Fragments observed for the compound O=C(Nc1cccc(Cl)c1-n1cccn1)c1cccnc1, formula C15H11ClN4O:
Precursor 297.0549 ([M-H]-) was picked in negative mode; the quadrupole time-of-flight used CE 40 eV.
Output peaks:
m/z (Th),int
67.030,0.119
78.035,0.274
115.030,0.071
127.030,0.069
151.004,0.148
155.024,0.089
164.015,0.276
182.035,0.165
190.017,0.191
191.001,1.000
216.056,0.122
218.015,0.085
228.033,0.221
242.048,0.119
252.034,0.279
Collision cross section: 163.7
